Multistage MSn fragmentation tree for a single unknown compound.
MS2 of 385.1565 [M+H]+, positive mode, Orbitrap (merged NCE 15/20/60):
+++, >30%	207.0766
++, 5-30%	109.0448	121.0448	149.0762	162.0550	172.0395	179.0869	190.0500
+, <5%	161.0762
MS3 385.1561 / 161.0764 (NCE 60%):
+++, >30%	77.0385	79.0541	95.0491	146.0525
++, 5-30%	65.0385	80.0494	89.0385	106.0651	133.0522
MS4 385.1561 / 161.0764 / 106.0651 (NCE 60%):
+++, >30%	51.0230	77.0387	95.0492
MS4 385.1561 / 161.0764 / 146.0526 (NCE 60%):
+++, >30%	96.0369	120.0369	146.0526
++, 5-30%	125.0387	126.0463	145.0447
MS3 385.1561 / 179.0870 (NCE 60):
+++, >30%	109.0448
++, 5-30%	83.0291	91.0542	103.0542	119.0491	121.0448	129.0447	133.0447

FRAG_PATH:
C21H22FN2O4+, minus C10H12N2O4 gives C11H10F+, minus CH3 gives C10H7F+
C21H22FN2O4+, minus C10H10N2O3 gives C11H12FO+
- Which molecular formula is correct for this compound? C21H21FN2O4
- Proposed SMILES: CC1Oc2c(cccc2C(=O)NC2(c3ccc(F)cc3)CCOCC2)NC1=O
